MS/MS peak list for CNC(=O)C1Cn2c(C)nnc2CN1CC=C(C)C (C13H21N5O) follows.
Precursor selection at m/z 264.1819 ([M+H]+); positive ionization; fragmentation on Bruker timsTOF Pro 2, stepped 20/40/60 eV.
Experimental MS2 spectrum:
large (over 30%): m/z 137.0826 [C6H9N4+],195.1119 [C8H13N5O+],264.1827 [C13H22N5O+]
medium (5 to 30%): m/z 84.0564 [C3H6N3+],96.0562 [C4H6N3+],110.0719 [C5H8N3+],165.0775 [C7H9N4O+],196.1193 [C8H14N5O+],205.1452 [C11H17N4+]
small (up to 5%): m/z 111.0695,125.0827 [C5H9N4+],135.0671 [C6H7N4+]
